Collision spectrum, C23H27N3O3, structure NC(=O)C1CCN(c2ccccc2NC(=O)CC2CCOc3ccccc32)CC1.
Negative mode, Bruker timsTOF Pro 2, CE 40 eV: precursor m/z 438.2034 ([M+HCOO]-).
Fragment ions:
218.1301 (100) C12H16N3O-
173.0610 (50) C11H9O2-
147.0819 (35) C10H11O-
200.1178 (29) C12H14N3-
392.1983 (19) C23H26N3O3-
107.0611 (14) C6H7N2-
117.0443 (6) C7H5N2-
145.0296 (5) C9H5O2-
98.0606 (5) C5H8NO-
219.1378 (3)
119.0593 (2)
80.0519 (2) C5H6N-
Ion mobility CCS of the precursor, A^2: 204.3
